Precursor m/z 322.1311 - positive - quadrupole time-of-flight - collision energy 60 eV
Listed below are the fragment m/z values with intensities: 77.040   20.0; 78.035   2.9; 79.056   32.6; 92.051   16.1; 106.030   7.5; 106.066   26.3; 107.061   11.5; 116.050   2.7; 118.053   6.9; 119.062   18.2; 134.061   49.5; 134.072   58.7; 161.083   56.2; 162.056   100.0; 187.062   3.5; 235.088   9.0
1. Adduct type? [M+H]+
2. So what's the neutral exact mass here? 321.1226
3. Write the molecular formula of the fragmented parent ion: C17H16N5O2+
4. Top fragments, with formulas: 162.056 C9H8NO2+, 161.083 C8H9N4+, 134.061 C8H8NO+
5. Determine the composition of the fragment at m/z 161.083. C8H9N4+
6. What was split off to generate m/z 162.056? C8H8N4
7. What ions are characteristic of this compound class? 77.040 = phenyl
8. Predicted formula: C17H15N5O2
9. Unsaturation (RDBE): 13
10. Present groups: amide, benzene ring, pyridine
11. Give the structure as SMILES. c1cc(-c2nnc[nH]2)ccc1NC(=O)c1cc2c([nH]c1=O)CCC2
